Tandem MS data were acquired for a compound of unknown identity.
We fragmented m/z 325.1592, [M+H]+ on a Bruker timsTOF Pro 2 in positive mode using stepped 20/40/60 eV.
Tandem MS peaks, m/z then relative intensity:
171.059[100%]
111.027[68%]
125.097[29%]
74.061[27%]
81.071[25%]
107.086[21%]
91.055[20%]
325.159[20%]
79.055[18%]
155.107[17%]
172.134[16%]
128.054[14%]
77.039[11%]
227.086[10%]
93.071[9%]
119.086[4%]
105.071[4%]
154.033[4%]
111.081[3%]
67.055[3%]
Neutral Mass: 324.1508
Precursor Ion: C16H25N2O3S+
Fragments: 171.059 C7H11N2OS+, 125.097 C8H13O+, 111.027 C6H7S+
Formula: C16H24N2O3S
Rdbe: 6
Groups: urea; thiophene
Smiles: O=C(NCCc1ccsc1)NC1CCOC2(CCOCC2)C1
Name: 1-{1,9-dioxaspiro[5.5]undecan-4-yl}-3-[2-(thiophen-3-yl)ethyl]urea
